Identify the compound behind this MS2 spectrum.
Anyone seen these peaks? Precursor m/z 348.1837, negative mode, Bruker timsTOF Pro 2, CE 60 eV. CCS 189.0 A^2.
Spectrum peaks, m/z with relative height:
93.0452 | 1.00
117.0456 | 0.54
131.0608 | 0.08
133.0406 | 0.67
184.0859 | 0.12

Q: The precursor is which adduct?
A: [M-H]-
Q: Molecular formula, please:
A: C20H23N5O
Q: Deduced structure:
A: CCn1c(C2CCCN2CC(=O)Nc2cccnc2)nc2ccccc21
